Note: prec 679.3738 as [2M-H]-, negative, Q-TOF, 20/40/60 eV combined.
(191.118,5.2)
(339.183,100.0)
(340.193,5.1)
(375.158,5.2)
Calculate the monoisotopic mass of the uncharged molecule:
340.1899
Formula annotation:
C19H24N4O2
Major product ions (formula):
339.183 C19H23N4O2-, 191.118 C11H15N2O-
Translate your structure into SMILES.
CCC(C)NC(=O)c1ccc(NC(=O)C2CCn3cncc3C2)cc1
So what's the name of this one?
N-{4-[(butan-2-yl)carbamoyl]phenyl}-5H,6H,7H,8H-imidazo[1,5-a]pyridine-7-carboxamide
